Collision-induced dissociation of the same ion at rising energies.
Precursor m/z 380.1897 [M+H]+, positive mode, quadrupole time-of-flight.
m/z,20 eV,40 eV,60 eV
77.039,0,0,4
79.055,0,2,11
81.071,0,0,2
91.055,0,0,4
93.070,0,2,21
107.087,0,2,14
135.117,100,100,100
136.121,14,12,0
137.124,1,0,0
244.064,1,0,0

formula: C20H29NO4S
smiles: COc1ccc(C)cc1S(=O)(=O)NCCOC12CC3CC(CC(C3)C1)C2
